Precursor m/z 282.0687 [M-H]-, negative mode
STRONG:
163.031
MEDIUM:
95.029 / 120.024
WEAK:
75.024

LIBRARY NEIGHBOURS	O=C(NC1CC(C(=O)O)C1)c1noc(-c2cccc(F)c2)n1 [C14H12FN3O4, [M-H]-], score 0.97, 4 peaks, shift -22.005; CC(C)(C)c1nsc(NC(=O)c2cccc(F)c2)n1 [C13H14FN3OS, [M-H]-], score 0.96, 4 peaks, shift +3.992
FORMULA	C15H10FN3O2
FRAGMENTS	120.024 C7H3FN-, 95.029 C6H4F-
SMILES	O=C(Nc1nonc1-c1ccccc1)c1cccc(F)c1
INSTRUMENT	Bruker timsTOF Pro 2
COLLISION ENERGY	40 eV
CCS	160.6
